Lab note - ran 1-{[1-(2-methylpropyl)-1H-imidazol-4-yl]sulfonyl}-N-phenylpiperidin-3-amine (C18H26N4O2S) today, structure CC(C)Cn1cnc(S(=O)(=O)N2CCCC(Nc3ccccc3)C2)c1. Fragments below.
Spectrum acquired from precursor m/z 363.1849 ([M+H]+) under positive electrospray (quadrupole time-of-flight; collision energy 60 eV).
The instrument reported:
# s 30-100%
82.066 [C5H8N+], 83.073 [C5H9N+], 84.081 [C5H10N+], 130.991 [C3H3N2O2S+], 187.054 [C7H11N2O2S+]
# m 5-30%
68.050 [C4H6N+], 80.050 [C5H6N+], 86.006 [C3H4NS+], 87.001 [C2H3N2S+], 96.081, 99.002 [C3H3N2S+], 106.065 [C7H8N+], 114.996 [C3H3N2OS+], 123.092 [C7H11N2+], 160.018, 205.065
CCS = 187.5
